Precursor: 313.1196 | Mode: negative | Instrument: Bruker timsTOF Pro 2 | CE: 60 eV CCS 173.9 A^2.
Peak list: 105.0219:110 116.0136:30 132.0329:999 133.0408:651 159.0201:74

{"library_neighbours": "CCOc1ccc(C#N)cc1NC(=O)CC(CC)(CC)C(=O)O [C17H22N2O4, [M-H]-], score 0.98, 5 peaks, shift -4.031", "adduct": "[M-H]-", "formula": "C17H18N2O4", "groups": "carboxylic acid, amide, nitrile, benzene ring", "smiles": "C(#N)c1ccc(OCC)c(NC(=O)C2CC=CCC2C(=O)O)c1", "name": "6-[(5-cyano-2-ethoxyphenyl)carbamoyl]cyclohex-3-ene-1-carboxylic acid"}
